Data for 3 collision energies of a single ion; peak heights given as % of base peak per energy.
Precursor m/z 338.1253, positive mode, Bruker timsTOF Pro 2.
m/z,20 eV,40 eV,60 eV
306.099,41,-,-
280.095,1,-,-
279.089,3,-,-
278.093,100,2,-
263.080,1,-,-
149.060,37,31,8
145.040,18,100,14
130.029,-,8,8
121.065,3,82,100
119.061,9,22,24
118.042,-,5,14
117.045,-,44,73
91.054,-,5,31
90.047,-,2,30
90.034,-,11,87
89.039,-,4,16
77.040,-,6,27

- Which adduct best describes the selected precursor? [M+H]+
- State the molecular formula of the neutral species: C17H15N5O3
- What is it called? methyl 4-({[3-(1H-1,2,3,4-tetrazol-1-yl)phenyl]formamido}methyl)benzoate
- Report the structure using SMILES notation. COC(=O)c1ccc(CNC(=O)c2cccc(-n3cnnn3)c2)cc1
